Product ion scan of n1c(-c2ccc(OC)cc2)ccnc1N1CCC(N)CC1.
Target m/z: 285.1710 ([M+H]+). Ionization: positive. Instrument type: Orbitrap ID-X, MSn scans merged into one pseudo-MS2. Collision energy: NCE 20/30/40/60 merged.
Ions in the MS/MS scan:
**abundant, above 30% of base peak** 214.098 [C12H12N3O+]; 268.145 [C16H18N3O+]; 285.172 [C16H21N4O+]
**less abundant, 5-30%** 142.053 [C9H6N2+]; 185.071 [C11H9N2O+]; 199.074 [C11H9N3O+]; 240.113 [C14H14N3O+]
